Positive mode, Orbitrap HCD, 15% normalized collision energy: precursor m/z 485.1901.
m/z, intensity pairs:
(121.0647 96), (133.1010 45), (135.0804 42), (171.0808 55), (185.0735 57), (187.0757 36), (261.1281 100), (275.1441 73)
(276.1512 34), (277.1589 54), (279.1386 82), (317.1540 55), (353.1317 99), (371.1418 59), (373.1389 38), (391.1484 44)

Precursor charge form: [M+H]+. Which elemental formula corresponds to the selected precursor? C25H32ClF2O5+. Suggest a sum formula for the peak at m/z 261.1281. C16H18FO2+. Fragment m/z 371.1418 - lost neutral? C6H7FO. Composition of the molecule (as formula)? C25H31ClF2O5. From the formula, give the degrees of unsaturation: 9. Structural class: Lipids and lipid-like molecules > Steroids and steroid derivatives > Pregnane steroids. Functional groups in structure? ester, ketone, alcohol, steroid-type tetracycle. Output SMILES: CCC(=O)OC1(C(=O)CCl)C(C)CC2C3CC(F)C4=CC(=O)C=CC4(C)C3(F)C(O)CC21C. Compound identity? Halobetasol propionate.
